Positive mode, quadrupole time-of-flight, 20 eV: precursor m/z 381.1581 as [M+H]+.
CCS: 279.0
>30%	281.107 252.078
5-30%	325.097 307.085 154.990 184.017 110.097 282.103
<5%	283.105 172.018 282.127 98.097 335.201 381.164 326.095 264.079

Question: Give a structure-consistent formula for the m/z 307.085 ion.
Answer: C15H16ClN2O3+
Question: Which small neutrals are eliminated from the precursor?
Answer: C4H8 (butene) to 325.097; C5H8O2 (C5H8O2 (Boc group as isobutene + CO2)) to 281.107
Question: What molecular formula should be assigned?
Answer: C19H25ClN2O4
Question: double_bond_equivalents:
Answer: 8
Question: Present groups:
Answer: amide; phenol; carbamate; benzene ring; piperidine; aryl chloride
Question: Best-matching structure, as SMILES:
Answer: CC(C)(C)OC(=O)N1CCC2(CC1)CCN2C(=O)c1ccc(O)c(Cl)c1
